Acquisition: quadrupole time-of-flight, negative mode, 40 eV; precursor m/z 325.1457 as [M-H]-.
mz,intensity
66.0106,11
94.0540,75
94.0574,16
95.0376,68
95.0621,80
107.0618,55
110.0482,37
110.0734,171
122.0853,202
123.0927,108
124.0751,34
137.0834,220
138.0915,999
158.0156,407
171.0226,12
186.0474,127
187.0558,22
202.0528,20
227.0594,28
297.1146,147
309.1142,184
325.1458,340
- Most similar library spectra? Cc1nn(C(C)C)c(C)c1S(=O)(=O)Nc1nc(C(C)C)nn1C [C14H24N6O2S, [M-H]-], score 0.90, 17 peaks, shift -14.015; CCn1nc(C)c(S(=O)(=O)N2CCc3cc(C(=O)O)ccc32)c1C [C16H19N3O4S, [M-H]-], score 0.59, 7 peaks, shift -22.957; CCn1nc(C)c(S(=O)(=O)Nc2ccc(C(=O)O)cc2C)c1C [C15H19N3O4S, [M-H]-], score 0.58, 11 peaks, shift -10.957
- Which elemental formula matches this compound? C13H22N6O2S
- Candidate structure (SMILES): CCn1nc(C)c(S(=O)(=O)Nc2nc(C(C)C)nn2C)c1C
